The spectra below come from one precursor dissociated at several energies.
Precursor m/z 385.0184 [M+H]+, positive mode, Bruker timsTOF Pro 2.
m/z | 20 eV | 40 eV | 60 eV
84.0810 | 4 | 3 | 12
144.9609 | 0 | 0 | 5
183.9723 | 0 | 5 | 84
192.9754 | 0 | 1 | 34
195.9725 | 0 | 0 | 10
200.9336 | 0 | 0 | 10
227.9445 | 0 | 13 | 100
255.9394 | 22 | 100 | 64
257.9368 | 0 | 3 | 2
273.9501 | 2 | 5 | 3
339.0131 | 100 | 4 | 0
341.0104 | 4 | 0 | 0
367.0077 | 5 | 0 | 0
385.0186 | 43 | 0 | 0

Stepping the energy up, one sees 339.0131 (C15H13Cl2N2OS+) lose its lead to 227.9445 (C9H4Cl2NS+).
- Which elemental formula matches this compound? C16H14Cl2N2O3S
- What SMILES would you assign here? O=C(O)C1CCCCN1C(=O)c1csc(-c2ccc(Cl)c(Cl)c2)n1
